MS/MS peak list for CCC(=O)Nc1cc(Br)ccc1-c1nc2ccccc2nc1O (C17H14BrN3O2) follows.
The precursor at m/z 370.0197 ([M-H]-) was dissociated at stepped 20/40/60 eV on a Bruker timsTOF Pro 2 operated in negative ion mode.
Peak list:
over 30%: 370.020	295.983
5 to 30%: 313.993	78.918	216.056
up to 5%: 217.063
Ion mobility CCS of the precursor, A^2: 178.1
